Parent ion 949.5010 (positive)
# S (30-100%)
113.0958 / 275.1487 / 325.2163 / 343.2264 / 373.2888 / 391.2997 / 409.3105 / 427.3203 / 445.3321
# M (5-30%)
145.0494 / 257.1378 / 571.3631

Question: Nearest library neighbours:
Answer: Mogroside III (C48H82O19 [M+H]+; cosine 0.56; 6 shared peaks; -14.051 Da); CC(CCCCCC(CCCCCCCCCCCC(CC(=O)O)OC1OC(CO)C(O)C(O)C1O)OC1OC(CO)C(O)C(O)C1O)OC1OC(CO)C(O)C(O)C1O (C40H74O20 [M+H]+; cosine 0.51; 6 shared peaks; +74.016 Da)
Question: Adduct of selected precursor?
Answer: [M+H]+
Question: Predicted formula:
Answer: C46H76O20
Question: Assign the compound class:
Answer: Steroids and steroid derivatives / Steroidal glycosides
Question: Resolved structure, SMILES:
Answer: C(O)C1OC(OC2C(CO)OC(OC3C(CO)OC(OC4CC(O)C5(C)C6CCC7(C)C(C(C)C(O)CC(C)=C(C)C)CCC7C6C6OC6C5(O)C4)C(O)C3O)C(O)C2O)C(O)C(O)C1O
Question: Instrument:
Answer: Orbitrap ID-X
Question: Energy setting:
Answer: 20% (normalized)
